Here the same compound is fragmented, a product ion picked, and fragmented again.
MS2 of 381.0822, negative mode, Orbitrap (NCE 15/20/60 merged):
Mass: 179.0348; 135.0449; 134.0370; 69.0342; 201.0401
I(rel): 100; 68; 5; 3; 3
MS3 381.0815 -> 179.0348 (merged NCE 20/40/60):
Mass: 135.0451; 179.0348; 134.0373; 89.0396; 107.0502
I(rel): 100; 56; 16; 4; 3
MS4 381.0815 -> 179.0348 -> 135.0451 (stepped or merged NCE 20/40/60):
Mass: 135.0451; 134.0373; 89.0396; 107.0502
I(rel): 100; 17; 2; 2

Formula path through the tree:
C17H17O10- -(C8H10O6)-> C9H7O4- -(CO2)-> C8H7O2-
- The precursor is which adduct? [M-H]-
- Formula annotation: C17H18O10
- Assigned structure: c1cc(O)c(O)cc1C=CC(=O)OC1C(O)C=C(C(=O)O)OC1C(O)CO
